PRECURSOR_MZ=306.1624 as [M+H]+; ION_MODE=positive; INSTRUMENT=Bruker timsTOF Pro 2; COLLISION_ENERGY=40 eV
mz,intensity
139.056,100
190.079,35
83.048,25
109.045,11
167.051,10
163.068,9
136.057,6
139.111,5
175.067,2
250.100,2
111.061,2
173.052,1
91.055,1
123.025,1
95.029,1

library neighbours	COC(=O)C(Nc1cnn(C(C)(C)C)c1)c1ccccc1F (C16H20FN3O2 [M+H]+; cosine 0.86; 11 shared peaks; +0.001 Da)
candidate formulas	C17H24NO2P (+2.2 ppm), C16H23N3OS (-3.5 ppm), C16H20FN3O2 (+3.8 ppm), C14H28NO2PS (-8.9 ppm), C11H23N5O3S (+9.7 ppm); 24 CHNOPSFCl formulas within 10 ppm
formula	C16H20FN3O2
precursor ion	C16H21FN3O2+
diagnostic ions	109.045 = fluorobenzyl
groups	ester, methoxy, benzene ring, pyrazole, aryl fluoride
smiles	COC(=O)C(Nc1cnn(C(C)(C)C)c1)c1ccc(F)cc1
